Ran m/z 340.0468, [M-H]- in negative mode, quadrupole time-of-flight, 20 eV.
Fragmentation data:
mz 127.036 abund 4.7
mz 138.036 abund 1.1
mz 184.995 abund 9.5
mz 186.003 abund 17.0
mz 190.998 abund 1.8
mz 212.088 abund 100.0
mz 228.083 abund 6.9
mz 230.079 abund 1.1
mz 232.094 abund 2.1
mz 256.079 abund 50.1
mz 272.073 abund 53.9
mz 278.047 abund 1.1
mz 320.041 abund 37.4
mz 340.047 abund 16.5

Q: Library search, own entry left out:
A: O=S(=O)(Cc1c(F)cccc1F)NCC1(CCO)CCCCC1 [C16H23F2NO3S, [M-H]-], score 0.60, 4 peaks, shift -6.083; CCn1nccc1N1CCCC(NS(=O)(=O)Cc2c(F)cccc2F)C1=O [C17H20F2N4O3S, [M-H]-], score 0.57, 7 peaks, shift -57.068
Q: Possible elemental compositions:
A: C9H12F5NO7 (+2.0 ppm), C15H13F2NO4S (+2.2 ppm), C8H16ClF3N3O4P (+6.4 ppm); 101 CHNOPSFCl formulas within 10 ppm
Q: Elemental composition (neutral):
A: C15H13F2NO4S
Q: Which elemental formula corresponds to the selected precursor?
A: C15H12F2NO4S-
Q: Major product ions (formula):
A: 320.041 C15H11FNO4S-; 186.003 C7H5FNO2S-; 184.995 C7H4FNO2S-
Q: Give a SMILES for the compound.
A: O=C(O)c1cccc(CNS(=O)(=O)Cc2c(F)cccc2F)c1
